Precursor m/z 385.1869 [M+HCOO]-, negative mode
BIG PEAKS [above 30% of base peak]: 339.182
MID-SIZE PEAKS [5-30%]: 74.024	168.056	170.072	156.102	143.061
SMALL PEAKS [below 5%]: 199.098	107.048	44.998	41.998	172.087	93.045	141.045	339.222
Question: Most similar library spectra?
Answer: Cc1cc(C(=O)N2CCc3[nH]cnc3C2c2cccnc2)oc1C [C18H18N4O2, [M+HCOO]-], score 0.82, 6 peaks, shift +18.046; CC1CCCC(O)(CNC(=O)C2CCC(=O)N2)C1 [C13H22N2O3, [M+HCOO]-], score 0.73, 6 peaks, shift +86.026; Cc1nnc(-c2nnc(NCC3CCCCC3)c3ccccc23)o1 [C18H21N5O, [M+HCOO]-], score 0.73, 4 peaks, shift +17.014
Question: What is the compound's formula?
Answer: C19H24N4O2
Question: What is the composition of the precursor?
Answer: C20H25N4O4-
Question: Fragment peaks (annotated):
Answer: 339.182 C19H23N4O2-; 168.056 C10H6N3-; 74.024 C2H4NO2-
Question: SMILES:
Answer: O=C(COC1CCCCC1)N1CCc2[nH]cnc2C1c1cccnc1
Question: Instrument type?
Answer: Orbitrap ID-X
Question: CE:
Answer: stepped or merged NCE 15/20/60
